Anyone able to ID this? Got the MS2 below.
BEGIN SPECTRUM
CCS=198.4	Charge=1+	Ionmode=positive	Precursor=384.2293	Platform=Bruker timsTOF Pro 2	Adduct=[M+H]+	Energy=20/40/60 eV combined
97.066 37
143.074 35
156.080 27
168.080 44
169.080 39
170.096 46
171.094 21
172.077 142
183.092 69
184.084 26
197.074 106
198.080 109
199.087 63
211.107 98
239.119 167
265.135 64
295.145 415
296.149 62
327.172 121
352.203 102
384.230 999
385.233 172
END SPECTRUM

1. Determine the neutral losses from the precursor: CH4O (methanol) to 352.203
2. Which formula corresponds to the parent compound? C22H29N3O3
3. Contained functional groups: amide, methoxy, tertiary amine, benzene ring, pyridine
4. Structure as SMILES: CCN1CCc2nc3ccccc3c(C(=O)NCC3(OC)CCOCC3)c2C1
